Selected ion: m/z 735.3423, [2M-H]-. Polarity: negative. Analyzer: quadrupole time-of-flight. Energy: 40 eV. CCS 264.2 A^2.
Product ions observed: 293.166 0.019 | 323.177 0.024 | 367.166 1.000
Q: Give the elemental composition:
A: C21H24N2O4
Q: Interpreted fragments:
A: 367.166 C21H23N2O4-
Q: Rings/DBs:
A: 11
Q: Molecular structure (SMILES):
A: COc1ccc(CN2CCCN(C(=O)c3cccc(C(=O)O)c3)CC2)cc1
